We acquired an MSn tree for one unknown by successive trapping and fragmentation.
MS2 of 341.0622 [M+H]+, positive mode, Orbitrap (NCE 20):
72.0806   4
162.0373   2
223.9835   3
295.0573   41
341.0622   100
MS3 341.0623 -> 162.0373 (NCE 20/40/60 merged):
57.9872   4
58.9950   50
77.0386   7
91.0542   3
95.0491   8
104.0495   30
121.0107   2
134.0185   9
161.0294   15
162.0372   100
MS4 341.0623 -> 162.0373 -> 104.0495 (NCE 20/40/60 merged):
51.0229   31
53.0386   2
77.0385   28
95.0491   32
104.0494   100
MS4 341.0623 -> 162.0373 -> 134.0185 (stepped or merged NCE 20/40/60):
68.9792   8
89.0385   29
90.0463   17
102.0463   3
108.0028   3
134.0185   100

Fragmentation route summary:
C14H17N2O4S2+ -(C5H9NO4S)-> C9H8NS+ -(C2H2S)-> C7H6N+
C14H17N2O4S2+ -(C5H9NO4S)-> C9H8NS+ -(CH2N)-> C8H6S+
{"formula": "C14H16N2O4S2", "smiles": "N(C(C(=O)O)C(C)C)S(=O)(=O)c1cnc(-c2ccccc2)s1"}
